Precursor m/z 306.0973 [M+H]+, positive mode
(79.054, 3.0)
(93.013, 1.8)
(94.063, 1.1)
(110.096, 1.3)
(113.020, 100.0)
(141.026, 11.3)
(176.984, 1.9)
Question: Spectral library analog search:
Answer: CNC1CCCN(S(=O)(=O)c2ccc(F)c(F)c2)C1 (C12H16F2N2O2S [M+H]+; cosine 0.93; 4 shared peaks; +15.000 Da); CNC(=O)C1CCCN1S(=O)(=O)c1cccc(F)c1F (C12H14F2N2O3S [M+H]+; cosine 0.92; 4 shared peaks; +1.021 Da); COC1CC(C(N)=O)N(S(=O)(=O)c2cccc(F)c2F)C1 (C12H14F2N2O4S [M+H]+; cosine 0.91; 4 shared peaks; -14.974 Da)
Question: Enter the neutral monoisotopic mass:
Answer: 305.0897
Question: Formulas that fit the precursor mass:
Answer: C13H17F2NO3S (+1.0 ppm), C13H15ClF3N3 (-2.1 ppm), C9H16N5O5P (+3.7 ppm), C12H20Cl2F3N (-8.1 ppm), C9H13F2N7OS (+9.8 ppm); 46 CHNOPSFCl formulas within 10 ppm
Question: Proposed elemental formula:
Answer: C13H17F2NO3S
Question: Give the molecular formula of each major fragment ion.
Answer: 113.020 C6H3F2+
Question: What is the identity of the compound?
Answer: 1-[1-(3,5-difluorobenzenesulfonyl)piperidin-3-yl]ethan-1-ol
Question: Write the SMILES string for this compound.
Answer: CC(O)C1CCCN(S(=O)(=O)c2cc(F)cc(F)c2)C1
Question: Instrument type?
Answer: Bruker timsTOF Pro 2
Question: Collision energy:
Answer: 60 eV
Question: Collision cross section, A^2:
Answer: 158.2
